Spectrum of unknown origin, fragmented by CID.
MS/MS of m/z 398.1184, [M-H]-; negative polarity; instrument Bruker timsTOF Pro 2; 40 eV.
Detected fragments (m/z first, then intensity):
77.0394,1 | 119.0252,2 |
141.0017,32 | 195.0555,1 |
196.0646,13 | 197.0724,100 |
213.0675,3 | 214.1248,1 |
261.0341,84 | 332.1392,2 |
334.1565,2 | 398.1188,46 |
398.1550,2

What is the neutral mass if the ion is [M-H]-? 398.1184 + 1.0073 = 399.1257 Da.
148 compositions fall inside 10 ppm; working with C20H21N3O4S (+1.0 ppm; RDBE 12).
Interpreting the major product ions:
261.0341 C12H9N2O3S-, loss of C8H11NO
197.0724 C12H9N2O-, loss of C8H11NO3S
141.0017 C6H5O2S-, loss of C14H15N3O2
These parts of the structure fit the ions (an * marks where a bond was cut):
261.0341 *S(=O)(=O)c1cccc(C(=O)Nc2ccccn2)c1
197.0724 *c1cccc(C(=O)Nc2ccccn2)c1
141.0017 *c1cccc(S(*)(=O)=O)c1
Spectrum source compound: O=C(Nc1ccccn1)c1cccc(S(=O)(=O)N2CC3CC4CC3C2C4O)c1, C20H21N3O4S.
